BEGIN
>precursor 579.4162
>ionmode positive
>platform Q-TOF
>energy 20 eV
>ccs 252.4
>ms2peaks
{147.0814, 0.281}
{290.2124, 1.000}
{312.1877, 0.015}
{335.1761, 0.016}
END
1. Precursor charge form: [2M+H]+
2. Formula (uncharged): C18H27NO2
3. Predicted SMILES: Cc1cc(C)c(C(=O)NCCC2CCOC(C)C2)c(C)c1
